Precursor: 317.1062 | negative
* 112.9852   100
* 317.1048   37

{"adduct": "[M+Cl]-", "neutral_mass": "282.1368", "candidate_formulas": "C17H18N2O2 (-0.1 ppm), C7H16F2N8O2 (+1.3 ppm), C12H19ClN6 (+2.9 ppm); 12 CHNOPSFCl formulas within 5 ppm", "formula": "C17H18N2O2", "instrument": "Orbitrap ID-X", "collision_energy": "stepped or merged NCE 15/20/60"}
